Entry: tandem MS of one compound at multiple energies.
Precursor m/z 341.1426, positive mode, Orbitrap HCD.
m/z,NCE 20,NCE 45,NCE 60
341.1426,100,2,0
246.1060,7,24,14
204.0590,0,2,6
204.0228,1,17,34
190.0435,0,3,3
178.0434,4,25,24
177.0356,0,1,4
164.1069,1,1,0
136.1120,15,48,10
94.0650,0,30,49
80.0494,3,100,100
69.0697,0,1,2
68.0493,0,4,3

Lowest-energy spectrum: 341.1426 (C18H21N4OS+) on top. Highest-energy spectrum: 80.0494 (C5H6N+) on top.
Adduct: [M+H]+
Fragments: 246.1060 C13H16N3S+, 204.0228 C9H6N3OS+, 178.0434 C8H8N3S+, 136.1120 C9H14N+, 94.0650 C6H8N+, 80.0494 C5H6N+
Formula: C18H20N4OS
Smiles: CC(C)CC(C(=O)Nc1nc(-c2cccnc2)cs1)n1cccc1
